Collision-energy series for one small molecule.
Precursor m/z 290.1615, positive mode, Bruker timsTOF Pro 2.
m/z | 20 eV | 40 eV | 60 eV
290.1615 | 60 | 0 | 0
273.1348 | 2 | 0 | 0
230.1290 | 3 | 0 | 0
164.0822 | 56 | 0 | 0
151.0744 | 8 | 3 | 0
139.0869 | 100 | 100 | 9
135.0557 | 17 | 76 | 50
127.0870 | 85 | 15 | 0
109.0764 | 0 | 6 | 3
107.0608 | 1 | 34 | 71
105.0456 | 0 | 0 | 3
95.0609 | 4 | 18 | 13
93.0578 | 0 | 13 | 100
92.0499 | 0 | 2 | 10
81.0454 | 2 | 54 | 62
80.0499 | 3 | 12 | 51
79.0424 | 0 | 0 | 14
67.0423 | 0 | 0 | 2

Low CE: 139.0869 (C7H11N2O+) most intense. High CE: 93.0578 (C6H7N+) most intense.
1. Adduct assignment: [M+H]+
2. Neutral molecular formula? C14H19N5O2
3. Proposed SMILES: COCCn1cc(CNC(=O)NCc2ccncc2)cn1
